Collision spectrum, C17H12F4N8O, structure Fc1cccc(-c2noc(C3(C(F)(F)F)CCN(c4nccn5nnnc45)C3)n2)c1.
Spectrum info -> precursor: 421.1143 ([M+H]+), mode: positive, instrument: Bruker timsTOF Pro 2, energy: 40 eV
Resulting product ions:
strong (>30%): 189.058 229.071
medium (5-30%): 163.031 209.064 210.051 121.051 137.021 190.057 205.058 109.026 94.041 95.030 134.060 135.067 233.053 122.043 253.059
weak (<5%): 230.067 89.020 169.051
